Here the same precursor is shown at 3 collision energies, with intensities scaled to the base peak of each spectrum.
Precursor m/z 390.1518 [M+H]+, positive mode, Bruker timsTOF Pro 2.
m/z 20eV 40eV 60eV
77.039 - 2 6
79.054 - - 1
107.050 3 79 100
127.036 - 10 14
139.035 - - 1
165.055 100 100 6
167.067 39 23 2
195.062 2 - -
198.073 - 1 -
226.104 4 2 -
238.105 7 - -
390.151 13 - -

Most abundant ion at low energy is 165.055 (C9H9O3+); at high energy it is 107.050 (C7H7O+).
Question: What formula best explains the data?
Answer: C21H21F2NO4
Question: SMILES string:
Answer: CN(Cc1ccc(OCC(=O)O)cc1)C(=O)C1(c2c(F)cccc2F)CCC1
